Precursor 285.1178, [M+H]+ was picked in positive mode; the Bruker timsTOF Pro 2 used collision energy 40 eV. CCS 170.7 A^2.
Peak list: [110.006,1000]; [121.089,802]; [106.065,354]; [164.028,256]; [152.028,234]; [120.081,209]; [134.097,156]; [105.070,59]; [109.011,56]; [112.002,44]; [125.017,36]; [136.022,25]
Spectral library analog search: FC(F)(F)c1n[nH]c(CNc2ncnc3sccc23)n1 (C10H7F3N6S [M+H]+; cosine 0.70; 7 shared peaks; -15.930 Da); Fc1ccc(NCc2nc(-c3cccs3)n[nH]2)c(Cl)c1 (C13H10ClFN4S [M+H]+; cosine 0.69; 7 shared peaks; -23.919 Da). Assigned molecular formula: C15H16N4S. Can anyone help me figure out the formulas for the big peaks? 164.028 C7H6N3S+; 152.028 C6H6N3S+; 134.097 C9H12N+; 121.089 C8H11N+; 120.081 C8H10N+; 106.065 C7H8N+; 105.070 C8H9+. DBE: 10. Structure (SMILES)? Cc1ccc(C)c(NCc2nc(-c3cccs3)n[nH]2)c1.
